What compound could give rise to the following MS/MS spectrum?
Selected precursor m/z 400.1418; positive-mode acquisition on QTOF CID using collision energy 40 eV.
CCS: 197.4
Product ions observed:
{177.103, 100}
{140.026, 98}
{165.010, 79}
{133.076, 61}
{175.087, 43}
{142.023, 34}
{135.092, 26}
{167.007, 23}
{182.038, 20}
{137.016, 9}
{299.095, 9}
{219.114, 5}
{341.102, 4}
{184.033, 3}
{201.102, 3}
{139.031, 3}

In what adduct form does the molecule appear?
[M+H]+
Anyone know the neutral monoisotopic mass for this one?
399.1350
What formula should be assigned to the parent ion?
C21H23ClN3O3+
Dominant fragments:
177.103 C10H13N2O+; 175.087 C10H11N2O+; 165.010 C9H6ClO+; 140.026 C7H7ClN+; 133.076 C8H9N2+
Can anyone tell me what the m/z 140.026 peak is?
C7H7ClN+
The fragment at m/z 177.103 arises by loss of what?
C11H10ClNO2
Best-fit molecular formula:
C21H22ClN3O3
Calculate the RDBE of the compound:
12
What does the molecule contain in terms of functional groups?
amide; benzene ring; aryl chloride
Assigned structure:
C(C)(=O)N1CCc2cc(NC(=O)CC(NC(C)=O)c3ccc(Cl)cc3)ccc21
